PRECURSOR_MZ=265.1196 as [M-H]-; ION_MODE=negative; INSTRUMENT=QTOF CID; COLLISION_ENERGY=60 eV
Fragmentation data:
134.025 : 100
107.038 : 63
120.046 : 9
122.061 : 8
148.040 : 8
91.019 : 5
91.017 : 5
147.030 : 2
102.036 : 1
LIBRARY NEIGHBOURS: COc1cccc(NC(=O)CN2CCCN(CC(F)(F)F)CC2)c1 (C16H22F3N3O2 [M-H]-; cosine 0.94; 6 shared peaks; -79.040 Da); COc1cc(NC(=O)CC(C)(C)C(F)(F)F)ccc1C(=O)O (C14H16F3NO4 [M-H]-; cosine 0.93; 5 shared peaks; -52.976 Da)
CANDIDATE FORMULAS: C13H18N2O4 (+0.8 ppm), C8H19ClN6O2 (+4.0 ppm), C16H17F3 (-5.1 ppm), C11H15FN6O (-8.5 ppm); 16 CHNOPSFCl formulas within 10 ppm
FORMULA: C13H18N2O4
FRAGMENTS: 148.040 C8H6NO2-; 134.025 C7H4NO2-; 122.061 C7H8NO-; 120.046 C7H6NO-; 107.038 C6H5NO-
SMILES: CCN(CC(=O)O)CC(=O)Nc1cccc(OC)c1
